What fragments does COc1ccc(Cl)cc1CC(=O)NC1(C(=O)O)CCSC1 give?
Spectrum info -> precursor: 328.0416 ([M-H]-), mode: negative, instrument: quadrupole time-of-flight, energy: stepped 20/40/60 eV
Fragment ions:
102.0386	23	C4H8NS-
140.0031	68
146.0284	75	C5H8NO2S-
155.0276	37	C8H8ClO-
206.0374	4	C11H9ClNO-
238.0640	100	C12H13ClNO2-
284.0504	6	C13H15ClNO2S-
328.0410	23	C14H15ClNO4S-
Collision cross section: 248.2
